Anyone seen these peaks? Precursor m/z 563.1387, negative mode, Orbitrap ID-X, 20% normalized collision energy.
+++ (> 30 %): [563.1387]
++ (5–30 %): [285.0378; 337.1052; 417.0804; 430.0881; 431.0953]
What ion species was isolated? [M-H]-. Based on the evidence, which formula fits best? C26H28O14. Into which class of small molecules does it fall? Flavonoid glycosides. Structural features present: phenol, alcohol, glycoside, benzene ring. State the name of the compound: Kaenpferol 3-xyloside 7-rhamnoside. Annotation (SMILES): CC1OC(Oc2cc(O)c3c(=O)c(OC4OCC(O)C(O)C4O)c(-c4ccc(O)cc4)oc3c2)C(O)C(O)C1O.
